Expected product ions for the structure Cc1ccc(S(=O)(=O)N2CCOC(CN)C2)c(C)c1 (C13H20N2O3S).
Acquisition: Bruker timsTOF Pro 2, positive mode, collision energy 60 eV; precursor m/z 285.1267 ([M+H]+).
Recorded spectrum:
S (above 30% of base peak): 77.039, 79.054, 103.055, 105.070. W (below 5%): 68.049, 80.050, 82.065, 86.060, 91.054, 98.061.
Ion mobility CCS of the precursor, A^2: 162.9
